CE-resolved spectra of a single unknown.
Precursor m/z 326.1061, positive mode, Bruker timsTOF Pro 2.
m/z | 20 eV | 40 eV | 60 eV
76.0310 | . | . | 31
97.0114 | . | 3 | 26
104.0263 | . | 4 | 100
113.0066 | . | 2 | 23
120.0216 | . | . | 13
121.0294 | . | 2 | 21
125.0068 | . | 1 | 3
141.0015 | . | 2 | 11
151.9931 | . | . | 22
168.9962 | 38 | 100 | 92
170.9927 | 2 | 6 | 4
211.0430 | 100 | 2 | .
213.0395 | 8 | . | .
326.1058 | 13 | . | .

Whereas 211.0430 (C10H11O3S+) is the most intense fragment under gentle conditions, 104.0263 (C7H4O+) prevails under harsh ones.
1. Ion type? [M+H]+
2. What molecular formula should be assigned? C15H19NO5S
3. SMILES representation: CCCS(=O)(=O)c1ccccc1C(=O)N1CCC(C(=O)O)C1
4. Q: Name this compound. 1-[2-(propane-1-sulfonyl)benzoyl]pyrrolidine-3-carboxylic acid
